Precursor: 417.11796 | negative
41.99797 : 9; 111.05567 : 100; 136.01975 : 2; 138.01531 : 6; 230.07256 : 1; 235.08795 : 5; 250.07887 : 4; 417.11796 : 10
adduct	[M-H]-
neutral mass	418.1253
formula	C20H17F3N4O3
fragments	41.99797 CNO-
rdbe	13
smiles	COc1ccc(NC(=O)N2CCCC2c2nc(-c3ccc(F)cc3F)no2)cc1F
instrument	Orbitrap ID-X
collision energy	NCE 15%
